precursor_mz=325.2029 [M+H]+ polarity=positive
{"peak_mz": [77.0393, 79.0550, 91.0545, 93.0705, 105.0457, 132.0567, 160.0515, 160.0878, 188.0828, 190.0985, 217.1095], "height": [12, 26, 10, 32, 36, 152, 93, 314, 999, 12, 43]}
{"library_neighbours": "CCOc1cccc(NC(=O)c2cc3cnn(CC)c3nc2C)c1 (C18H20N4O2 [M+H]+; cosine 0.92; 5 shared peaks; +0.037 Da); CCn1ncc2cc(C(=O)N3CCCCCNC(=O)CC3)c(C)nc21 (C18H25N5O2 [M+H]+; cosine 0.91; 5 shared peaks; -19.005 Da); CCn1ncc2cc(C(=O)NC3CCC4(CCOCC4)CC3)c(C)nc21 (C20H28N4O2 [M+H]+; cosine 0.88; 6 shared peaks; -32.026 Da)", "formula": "C19H24N4O", "fragments": "217.1095 C11H13N4O+, 188.0828 C10H10N3O+, 160.0878 C9H10N3+, 160.0515 C8H6N3O+, 132.0567 C7H6N3+", "smiles": "CCn1ncc2cc(C(=O)N3CC4(CCC4)C3C3CC3)c(C)nc21", "instrument": "Bruker timsTOF Pro 2", "collision_energy": "40 eV", "ccs": "184.1"}
